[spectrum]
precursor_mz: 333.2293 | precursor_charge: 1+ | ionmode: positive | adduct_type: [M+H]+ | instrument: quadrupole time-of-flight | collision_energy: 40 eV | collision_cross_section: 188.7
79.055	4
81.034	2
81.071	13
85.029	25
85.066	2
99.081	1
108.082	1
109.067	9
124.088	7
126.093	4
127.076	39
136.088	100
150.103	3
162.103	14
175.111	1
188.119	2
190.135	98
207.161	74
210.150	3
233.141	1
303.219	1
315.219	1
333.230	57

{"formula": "C18H28N4O2", "smiles": "CCc1cc(N2CCC(NC(=O)CCC3CCCO3)CC2)ncn1"}
